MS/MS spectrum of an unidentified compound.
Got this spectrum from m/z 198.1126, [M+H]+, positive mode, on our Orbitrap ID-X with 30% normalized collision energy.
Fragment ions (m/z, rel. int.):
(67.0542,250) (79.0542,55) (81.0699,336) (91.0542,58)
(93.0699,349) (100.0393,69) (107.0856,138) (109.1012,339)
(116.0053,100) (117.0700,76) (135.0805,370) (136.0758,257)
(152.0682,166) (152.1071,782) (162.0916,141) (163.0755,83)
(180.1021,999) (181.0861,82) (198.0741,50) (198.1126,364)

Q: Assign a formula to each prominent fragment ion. 180.1021 C10H14NO2+; 152.1071 C9H14NO+; 135.0805 C9H11O+; 109.1012 C8H13+; 93.0699 C7H9+. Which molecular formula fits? C10H15NO3. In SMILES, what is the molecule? O=C1CC(C(=O)O)C2CCCCC2N1.
